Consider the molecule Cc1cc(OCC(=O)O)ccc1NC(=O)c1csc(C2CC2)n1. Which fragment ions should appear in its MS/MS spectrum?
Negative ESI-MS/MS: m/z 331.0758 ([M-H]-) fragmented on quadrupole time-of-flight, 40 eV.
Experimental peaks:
strong (>30%): 148.041 273.070
medium (5-30%): 120.046 121.054 124.023 132.045 257.039 258.046
